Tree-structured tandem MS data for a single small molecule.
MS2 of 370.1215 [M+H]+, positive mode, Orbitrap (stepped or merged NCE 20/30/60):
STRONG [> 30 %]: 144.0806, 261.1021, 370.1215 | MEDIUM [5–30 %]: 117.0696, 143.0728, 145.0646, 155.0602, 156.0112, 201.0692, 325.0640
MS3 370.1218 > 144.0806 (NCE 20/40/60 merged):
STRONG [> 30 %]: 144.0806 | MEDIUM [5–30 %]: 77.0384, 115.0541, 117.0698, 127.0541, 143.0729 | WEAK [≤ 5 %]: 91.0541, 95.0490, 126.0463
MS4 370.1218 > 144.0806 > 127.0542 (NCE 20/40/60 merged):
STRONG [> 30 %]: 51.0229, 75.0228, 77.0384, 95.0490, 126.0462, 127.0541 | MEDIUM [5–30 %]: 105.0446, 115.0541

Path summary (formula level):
C19H20N3O3S+ -(C9H10N2O3S)-> C10H10N+ -(H3N)-> C10H7+
{"formula": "C19H19N3O3S", "smiles": "CCNS(=O)(=O)c1ccc(NC(=O)Nc2cccc3ccccc23)cc1"}
